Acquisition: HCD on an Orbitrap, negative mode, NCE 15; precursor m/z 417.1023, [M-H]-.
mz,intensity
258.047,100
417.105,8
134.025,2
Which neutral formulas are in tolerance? C11H24Cl2F4N6S (-0.1 ppm), C14H25ClF5O4P (-0.8 ppm), C22H18N4O3S (-0.9 ppm), C19H16F6N2O2 (-4.8 ppm); 118 CHNOPSFCl formulas within 5 ppm
MolecularFormula: C22H18N4O3S
What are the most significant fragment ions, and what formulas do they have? 258.047 C13H10N2O2S-
Detected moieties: amide, thioether, benzene ring, pyridine
Molecular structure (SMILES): O=C(CSc1ccncc1)Nc1ccc(OCc2nnc(-c3ccccc3)o2)cc1
Which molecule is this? N-{4-[(5-PHENYL-1,3,4-OXADIAZOL-2-YL)METHOXY]PHENYL}-2-(PYRIDIN-4-YLSULFANYL)ACETAMIDE
